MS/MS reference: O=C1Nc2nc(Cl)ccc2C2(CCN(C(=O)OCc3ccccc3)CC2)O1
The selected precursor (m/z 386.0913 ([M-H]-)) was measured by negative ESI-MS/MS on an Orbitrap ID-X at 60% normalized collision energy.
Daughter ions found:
# tall (over 30%)
117.0084, 152.9848
# medium (5 to 30%)
41.9979, 89.0137
# short (up to 5%)
143.0603
